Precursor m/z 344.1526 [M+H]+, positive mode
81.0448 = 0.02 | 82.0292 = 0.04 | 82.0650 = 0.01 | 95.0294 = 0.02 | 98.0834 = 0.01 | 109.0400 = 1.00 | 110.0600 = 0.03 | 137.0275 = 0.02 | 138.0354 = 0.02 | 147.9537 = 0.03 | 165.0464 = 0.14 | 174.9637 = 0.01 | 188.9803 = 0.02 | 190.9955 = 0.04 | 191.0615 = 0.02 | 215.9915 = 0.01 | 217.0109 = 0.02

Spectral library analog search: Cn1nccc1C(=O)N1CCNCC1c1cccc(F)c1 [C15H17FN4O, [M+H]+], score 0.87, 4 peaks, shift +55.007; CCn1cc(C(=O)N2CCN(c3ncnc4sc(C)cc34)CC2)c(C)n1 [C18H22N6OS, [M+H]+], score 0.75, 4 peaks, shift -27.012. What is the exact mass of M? 343.1445. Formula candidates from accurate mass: C12H21F4N5S (-0.2 ppm), C17H18FN5O2 (+2.5 ppm), C11H20F3N5O4 (-4.1 ppm), C22H18FN3 (-9.2 ppm), C16H26ClN3OS (-9.3 ppm); 51 CHNOPSFCl formulas within 10 ppm. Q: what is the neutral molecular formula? C17H18FN5O2. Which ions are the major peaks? 165.0464 C8H6FN2O+; 109.0400 C5H5N2O+; 82.0292 C4H4NO+. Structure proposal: c1cc(F)c2nc(N3CCC(NC(=O)c4cnn(C)c4)CC3)oc2c1. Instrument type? Bruker timsTOF Pro 2. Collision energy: 60 eV. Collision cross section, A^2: 181.6.
